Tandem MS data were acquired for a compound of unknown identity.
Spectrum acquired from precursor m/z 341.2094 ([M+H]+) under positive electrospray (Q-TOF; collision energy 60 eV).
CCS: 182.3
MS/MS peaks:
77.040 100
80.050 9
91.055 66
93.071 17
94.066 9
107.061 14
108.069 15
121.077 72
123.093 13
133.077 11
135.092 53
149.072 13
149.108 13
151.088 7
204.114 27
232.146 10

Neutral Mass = 340.2012
Precursor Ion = C18H25N6O+
Fragments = 204.114 C11H14N3O+; 149.108 C9H13N2+; 149.072 C8H9N2O+; 135.092 C8H11N2+; 123.093 C7H11N2+; 121.077 C7H9N2+; 108.069 C6H8N2+; 107.061 C6H7N2+
Formula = C18H24N6O
Rdbe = 10
Groups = amide; pyrrolidine
Smiles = CCc1nnc(C)cc1C(=O)N1CCCC1Cn1cc(C2CC2)nn1
Name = 4-[(2S)-2-[(4-cyclopropyl-1H-1,2,3-triazol-1-yl)methyl]pyrrolidine-1-carbonyl]-3-ethyl-6-methylpyridazine
